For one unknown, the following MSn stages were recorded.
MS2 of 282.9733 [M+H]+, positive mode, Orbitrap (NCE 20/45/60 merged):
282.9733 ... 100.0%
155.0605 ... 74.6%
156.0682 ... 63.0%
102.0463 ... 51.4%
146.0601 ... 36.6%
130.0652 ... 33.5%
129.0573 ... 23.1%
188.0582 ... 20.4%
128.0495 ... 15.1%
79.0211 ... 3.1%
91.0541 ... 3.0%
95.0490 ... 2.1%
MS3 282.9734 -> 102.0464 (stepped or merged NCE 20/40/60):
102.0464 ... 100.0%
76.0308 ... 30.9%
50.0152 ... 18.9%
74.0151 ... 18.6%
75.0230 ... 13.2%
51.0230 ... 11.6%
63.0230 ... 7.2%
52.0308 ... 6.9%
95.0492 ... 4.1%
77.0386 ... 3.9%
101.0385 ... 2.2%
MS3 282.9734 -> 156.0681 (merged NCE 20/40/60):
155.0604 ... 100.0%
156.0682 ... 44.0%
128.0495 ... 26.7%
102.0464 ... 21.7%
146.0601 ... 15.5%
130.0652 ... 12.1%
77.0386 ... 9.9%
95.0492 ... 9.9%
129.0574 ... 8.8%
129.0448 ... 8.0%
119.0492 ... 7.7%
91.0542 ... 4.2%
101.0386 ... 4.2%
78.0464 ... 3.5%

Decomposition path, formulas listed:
C10H8IN2+ -(I)-> C10H8N2+
1. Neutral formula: C10H7IN2
2. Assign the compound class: Organoheterocyclic compounds > Diazines > Pyrimidines and pyrimidine derivatives
3. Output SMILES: Ic1cc(-c2ccccc2)ncn1
4. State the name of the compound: 4-iodo-6-phenylpyrimidine
